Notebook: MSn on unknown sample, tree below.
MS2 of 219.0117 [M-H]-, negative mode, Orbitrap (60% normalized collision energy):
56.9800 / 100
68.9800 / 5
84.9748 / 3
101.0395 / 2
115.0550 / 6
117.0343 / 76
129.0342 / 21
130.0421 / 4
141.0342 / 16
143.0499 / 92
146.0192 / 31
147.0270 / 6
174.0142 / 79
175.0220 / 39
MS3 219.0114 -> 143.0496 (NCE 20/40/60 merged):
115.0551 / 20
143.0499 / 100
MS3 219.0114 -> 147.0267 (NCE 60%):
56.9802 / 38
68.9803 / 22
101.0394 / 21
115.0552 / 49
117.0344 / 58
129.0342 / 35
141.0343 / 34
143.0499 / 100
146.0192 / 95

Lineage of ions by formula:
C11H7O3S- -(C2O3)-> C9H7S-
Formula: C11H8O3S
Smiles: O=C(O)c1ccc(-c2ccc(O)cc2)s1
